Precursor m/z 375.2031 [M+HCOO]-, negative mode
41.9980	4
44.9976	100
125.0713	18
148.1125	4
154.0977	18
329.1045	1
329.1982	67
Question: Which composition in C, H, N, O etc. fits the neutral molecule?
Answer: C18H26N4O2
Question: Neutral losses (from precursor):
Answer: CH2O2 (formic acid from the adduct) to 329.1982
Question: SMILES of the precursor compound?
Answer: CC(C)(C)c1ccc(NC(=O)N2CC(N3CCNC(=O)C3)C2)cc1
Question: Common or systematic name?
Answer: N-(4-Tert-butylphenyl)-3-(3-oxopiperazin-1-yl)azetidine-1-carboxamide
Question: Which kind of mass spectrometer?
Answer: Orbitrap ID-X
Question: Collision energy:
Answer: merged NCE 15/20/60
